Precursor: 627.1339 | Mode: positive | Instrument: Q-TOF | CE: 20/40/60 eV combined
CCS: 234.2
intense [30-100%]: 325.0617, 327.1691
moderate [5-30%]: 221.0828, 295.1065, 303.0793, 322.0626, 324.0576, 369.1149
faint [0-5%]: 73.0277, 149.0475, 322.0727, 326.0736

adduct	[2M+Na]+
formula	C15H14N2O3S
smiles	O=C(O)C1CCN(C(=O)c2cc(-c3ccccc3)ns2)C1
